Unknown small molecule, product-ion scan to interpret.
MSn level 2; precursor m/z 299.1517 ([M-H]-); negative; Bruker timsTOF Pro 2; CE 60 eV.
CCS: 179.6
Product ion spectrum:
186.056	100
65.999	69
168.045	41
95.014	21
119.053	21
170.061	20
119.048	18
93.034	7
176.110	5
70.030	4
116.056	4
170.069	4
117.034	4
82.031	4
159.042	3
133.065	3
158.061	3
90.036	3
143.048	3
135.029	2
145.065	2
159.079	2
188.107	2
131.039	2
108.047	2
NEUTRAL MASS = 300.1586
PRECURSOR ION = C16H19N4O2-
FRAGMENTS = 119.048 C8H7O-; 93.034 C6H5O-; 70.030 C3H4NO-
FORMULA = C16H20N4O2
RDBE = 9
GROUPS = amide; benzene ring; piperidine
SMILES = CCOc1ccccc1C1CCN(C(=O)c2c[nH]nn2)CC1
